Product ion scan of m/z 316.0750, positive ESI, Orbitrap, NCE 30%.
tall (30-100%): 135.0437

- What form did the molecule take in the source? [M+H]+
- State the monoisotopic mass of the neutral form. 315.0678
- Formula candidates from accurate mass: C15H13N3O3S (-0.1 ppm), C13H15FNO5P (+1.7 ppm), C15H11ClFN5 (-3.1 ppm); 30 CHNOPSFCl formulas within 5 ppm
- Which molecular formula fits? C15H13N3O3S
- Key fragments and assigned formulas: 135.0437 C8H7O2+
- Diagnostic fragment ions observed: 135.0437 = methylenedioxybenzyl or methoxybenzoyl
- How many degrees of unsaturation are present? 11
- Translate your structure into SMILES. c1(Cc2cccs2)nnc(NC(=O)c2ccccc2OC)o1
